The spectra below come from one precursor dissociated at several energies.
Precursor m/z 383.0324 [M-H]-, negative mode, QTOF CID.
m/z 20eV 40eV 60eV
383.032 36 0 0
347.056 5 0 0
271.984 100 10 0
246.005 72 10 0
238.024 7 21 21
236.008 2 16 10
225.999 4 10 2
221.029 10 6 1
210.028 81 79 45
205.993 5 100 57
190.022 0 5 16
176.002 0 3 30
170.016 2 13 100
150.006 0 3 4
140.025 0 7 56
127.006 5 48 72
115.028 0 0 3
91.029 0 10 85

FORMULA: C16H9ClF4N4O
SMILES: O=C(Nc1ccc(F)cc1)c1cnn(-c2ncccc2Cl)c1C(F)(F)F
